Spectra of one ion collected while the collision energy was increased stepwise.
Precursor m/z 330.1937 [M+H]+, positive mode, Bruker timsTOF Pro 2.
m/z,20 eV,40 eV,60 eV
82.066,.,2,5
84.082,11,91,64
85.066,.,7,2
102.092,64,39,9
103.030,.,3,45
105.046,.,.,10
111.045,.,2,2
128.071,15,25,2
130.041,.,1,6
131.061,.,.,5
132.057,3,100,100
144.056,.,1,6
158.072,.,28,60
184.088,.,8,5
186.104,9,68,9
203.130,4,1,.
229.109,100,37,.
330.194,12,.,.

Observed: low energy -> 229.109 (C12H13N4O+) base peak; high energy -> 132.057 (C7H6N3+) base peak.
Which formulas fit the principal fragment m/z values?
229.109 C12H13N4O+; 186.104 C11H12N3+; 158.072 C9H8N3+; 132.057 C7H6N3+; 128.071 C6H10NO2+; 105.046 C6H5N2+; 103.030 C6H3N2+; 102.092 C5H12NO+
Based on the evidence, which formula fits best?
C17H23N5O2
Identity:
N-[1-(5-cyanopyridin-2-yl)piperidin-4-yl]-3-hydroxypiperidine-1-carboxamide
Predicted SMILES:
N#Cc1ccc(N2CCC(NC(=O)N3CCCC(O)C3)CC2)nc1
